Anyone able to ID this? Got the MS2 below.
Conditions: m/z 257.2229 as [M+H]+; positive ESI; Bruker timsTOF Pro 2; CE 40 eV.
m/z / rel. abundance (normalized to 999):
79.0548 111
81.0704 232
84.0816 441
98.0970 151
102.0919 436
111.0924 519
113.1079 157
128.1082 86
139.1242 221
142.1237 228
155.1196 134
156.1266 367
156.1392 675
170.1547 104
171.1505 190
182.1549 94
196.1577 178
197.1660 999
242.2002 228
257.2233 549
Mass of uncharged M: 256.2151. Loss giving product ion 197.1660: C3H8O. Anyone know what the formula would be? C14H28N2O2. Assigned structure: CC(O)CN1CCN(CC2CCCCO2)CC1C. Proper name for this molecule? 1-{2-methyl-4-[(oxan-2-yl)methyl]piperazin-1-yl}propan-2-ol.
